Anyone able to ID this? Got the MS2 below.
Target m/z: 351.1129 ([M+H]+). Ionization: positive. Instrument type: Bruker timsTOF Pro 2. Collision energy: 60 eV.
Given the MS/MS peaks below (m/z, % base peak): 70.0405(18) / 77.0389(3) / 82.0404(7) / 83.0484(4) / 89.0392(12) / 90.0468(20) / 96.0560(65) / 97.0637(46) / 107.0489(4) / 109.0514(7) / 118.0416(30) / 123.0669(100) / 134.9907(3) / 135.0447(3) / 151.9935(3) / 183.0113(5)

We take [M+H]+, so the intact neutral weighs 351.1129 - 1.0073 = 350.1056 Da.
Of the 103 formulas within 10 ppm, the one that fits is C15H18N4O4S (+2.1 ppm, RDBE 9).
What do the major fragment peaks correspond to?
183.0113 C8H7O3S+, loss of C7H12N4O
123.0669 C5H7N4+, loss of C10H12O4S
109.0514 C4H5N4+, loss of C11H14O4S
107.0489 C7H7O+, loss of C8H12N4O3S
96.0560 C4H6N3+, loss of C11H13NO4S
90.0468 C7H6+, loss of C8H13N4O4S
89.0392 C7H5+, loss of C8H14N4O4S
82.0404 C3H4N3+, loss of C12H15NO4S
70.0405 C2H4N3+, loss of C13H15NO4S
Parts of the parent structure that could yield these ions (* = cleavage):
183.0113 *C(=O)c1ccc(C)c(S(*)(=O)=O)c1
123.0669 *N1CCn2cnnc2C1
90.0468 *c1ccc(C)c(*)c1
89.0392 *c1ccc(C)c(*)c1
Name: ethyl 4-methyl-3-{5H,6H,7H,8H-[1,2,4]triazolo[4,3-a]pyrazine-7-sulfonyl}benzoate; Formula: C15H18N4O4S; SMILES: CCOC(=O)c1ccc(C)c(S(=O)(=O)N2CCn3cnnc3C2)c1
